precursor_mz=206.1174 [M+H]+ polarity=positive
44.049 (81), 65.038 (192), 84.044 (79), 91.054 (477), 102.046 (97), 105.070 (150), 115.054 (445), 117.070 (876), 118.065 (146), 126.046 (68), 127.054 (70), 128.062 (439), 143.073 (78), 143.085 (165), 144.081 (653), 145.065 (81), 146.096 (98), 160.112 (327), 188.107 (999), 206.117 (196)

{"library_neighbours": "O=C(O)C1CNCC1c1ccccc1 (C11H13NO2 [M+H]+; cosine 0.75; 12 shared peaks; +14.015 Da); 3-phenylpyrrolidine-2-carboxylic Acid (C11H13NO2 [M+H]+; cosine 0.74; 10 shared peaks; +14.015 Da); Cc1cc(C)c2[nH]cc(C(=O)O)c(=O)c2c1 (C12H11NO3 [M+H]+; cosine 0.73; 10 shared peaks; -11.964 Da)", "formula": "C12H15NO2", "neutral_losses": "H2O (water) to 188.107", "groups": "carboxylic acid, secondary amine, benzene ring, piperidine", "smiles": "O=C(O)C1CNCC(c2ccccc2)C1", "instrument": "Orbitrap ID-X, MSn scans merged into one pseudo-MS2", "collision_energy": "NCE 20/30/40/60 merged"}
